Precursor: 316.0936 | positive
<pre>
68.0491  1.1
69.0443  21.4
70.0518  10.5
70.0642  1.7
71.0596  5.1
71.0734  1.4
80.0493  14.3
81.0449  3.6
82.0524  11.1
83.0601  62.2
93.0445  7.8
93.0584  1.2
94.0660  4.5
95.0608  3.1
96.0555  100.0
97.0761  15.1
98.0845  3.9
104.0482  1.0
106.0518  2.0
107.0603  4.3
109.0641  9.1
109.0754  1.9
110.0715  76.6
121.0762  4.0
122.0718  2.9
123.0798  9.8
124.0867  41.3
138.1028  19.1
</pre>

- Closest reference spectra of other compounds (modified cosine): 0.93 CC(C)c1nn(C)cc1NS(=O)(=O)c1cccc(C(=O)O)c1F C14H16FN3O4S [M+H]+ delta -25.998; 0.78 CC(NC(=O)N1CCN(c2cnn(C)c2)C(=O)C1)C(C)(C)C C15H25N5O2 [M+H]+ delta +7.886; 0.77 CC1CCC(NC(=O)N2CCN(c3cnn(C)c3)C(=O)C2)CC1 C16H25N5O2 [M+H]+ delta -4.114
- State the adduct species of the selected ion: [M+H]+
- What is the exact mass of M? 315.0853
- Molecular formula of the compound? C13H15F2N3O2S
- Write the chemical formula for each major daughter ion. 138.1028 C7H12N3+, 124.0867 C6H10N3+, 96.0555 C4H6N3+, 83.0601 C4H7N2+, 82.0524 C4H6N2+
- Give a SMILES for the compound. CC(C)c1nn(C)cc1NS(=O)(=O)c1ccc(F)cc1F
- Instrument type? Bruker timsTOF Pro 2
- Collision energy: 60 eV
- CCS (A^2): 169.7
